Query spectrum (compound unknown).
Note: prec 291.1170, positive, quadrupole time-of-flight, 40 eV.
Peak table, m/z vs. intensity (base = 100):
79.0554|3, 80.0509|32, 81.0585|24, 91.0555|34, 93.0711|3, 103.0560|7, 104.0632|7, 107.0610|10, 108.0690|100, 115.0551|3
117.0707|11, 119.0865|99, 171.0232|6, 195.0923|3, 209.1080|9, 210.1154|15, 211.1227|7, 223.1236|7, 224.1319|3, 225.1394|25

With [M+H]+ as the ion type, we get M = 291.1170 - 1.0073 = 290.1097.
38 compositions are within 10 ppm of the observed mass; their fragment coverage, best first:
C15H18N2O2S +2.8 ppm, 100%
C10H16F2N6S -9.6 ppm, 100%
C12H19FN2O3S -1.1 ppm, 99%
C8H21ClFN4O2P +7.8 ppm, 96%
C7H17ClF2N6O2 +9.5 ppm, 96%
C10H16F2N6S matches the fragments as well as C15H18N2O2S; still, the formula is C15H18N2O2S (+2.8 ppm, RDBE 8).
Top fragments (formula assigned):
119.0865 C9H11+, loss of C6H8N2O2S
117.0707 C9H9+, loss of C6H10N2O2S
108.0690 C6H8N2+, loss of C9H11O2S
107.0610 C6H7N2+, loss of C9H12O2S
104.0632 C8H8+, loss of C7H11N2O2S
80.0509 C5H6N+, loss of C10H13NO2S
Which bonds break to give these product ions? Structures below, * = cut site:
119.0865 *c1ccc(C)c(C)c1C
117.0707 *c1ccc(C)c(C)c1C
108.0690 *Nc1cc(C)ccn1
107.0610 *Nc1cc(C)ccn1
Output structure n1ccc(C)cc1NS(=O)(=O)c1ccc(C)c(C)c1C, formula C15H18N2O2S.
